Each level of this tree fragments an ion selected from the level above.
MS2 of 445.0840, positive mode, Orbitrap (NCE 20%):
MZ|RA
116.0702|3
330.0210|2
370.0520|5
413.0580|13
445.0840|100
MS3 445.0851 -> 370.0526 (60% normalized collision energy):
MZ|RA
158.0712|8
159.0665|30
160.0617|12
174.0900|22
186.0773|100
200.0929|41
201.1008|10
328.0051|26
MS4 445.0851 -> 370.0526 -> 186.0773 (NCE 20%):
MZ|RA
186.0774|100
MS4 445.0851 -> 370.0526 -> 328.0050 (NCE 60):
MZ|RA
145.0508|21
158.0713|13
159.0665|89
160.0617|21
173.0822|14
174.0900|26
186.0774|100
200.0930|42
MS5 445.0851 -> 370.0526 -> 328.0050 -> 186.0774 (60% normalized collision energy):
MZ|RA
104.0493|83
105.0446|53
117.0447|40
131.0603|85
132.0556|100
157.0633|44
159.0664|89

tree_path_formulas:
C15H22IN6O2+ -(C2H5NO2)-> C13H17IN5+ -(C3H6)-> C10H11IN5+
{"adduct": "[M+H]+", "formula": "C15H21IN6O2", "smiles": "COC(=O)NC(C)CNc1nccc(-c2cn(C(C)C)nc2I)n1"}
